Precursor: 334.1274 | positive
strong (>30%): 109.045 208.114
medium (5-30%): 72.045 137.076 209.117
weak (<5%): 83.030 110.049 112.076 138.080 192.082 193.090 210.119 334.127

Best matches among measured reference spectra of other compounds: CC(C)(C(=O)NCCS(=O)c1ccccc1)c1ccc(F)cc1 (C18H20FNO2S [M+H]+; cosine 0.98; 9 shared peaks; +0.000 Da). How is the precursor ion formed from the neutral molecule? [M+H]+. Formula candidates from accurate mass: C18H20FNO2S (+0.7 ppm), C13H15F4N5O (-3.5 ppm), C11H23ClF2N3O2P (+5.0 ppm), C10H17ClFN9O (-8.2 ppm); 60 CHNOPSFCl formulas within 10 ppm. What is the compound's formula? C18H20FNO2S. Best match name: N-[2-(benzenesulfinyl)ethyl]-2-(2-fluorophenyl)-2-methylpropanamide. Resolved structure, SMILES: CC(C)(C(=O)NCCS(=O)c1ccccc1)c1ccccc1F. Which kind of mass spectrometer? Bruker timsTOF Pro 2. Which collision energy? 20/40/60 eV combined. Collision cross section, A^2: 175.5.
